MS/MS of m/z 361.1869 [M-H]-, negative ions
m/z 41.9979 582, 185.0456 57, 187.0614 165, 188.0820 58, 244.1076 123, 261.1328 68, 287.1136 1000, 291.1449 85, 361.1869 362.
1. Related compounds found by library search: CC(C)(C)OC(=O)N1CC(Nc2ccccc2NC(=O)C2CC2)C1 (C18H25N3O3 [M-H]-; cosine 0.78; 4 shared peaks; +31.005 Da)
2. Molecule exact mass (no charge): 362.1954
3. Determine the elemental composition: C18H26N4O4
4. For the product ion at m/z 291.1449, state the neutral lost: C4H6O
5. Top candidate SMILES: CC(C)C(=O)Nc1ncccc1C(=O)NC1CN(C(=O)OC(C)(C)C)C1
6. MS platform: Orbitrap ID-X
7. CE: NCE 20%
